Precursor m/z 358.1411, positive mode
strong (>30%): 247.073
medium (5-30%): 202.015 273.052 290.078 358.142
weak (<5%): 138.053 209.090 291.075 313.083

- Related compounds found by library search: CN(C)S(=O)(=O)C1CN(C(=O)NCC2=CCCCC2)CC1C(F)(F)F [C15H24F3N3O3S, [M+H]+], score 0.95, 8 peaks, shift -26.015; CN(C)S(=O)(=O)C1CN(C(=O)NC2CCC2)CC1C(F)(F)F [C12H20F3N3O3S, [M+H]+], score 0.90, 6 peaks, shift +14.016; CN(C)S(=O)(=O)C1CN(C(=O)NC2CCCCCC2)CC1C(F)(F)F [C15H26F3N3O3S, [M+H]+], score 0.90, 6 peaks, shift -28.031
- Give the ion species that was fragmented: [M+H]+
- Formula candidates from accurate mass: C13H22F3N3O3S (+1.2 ppm), C18H19N3O5 (+3.8 ppm), C17H20N5O2P (-4.6 ppm), C13H25F2N3O2S2 (-5.0 ppm), C12H28N3O3PS2 (+8.0 ppm); 71 CHNOPSFCl formulas within 10 ppm
- Which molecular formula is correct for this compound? C13H22F3N3O3S
- Assign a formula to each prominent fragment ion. 290.078 C8H15F3N3O3S+; 273.052 C8H12F3N2O3S+; 247.073 C7H14F3N2O2S+
- Best-matching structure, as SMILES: CCC=CCNC(=O)N1CC(C(F)(F)F)C(S(=O)(=O)N(C)C)C1
- Instrument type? Bruker timsTOF Pro 2
- Energy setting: 20 eV
- Collision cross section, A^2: 175.6
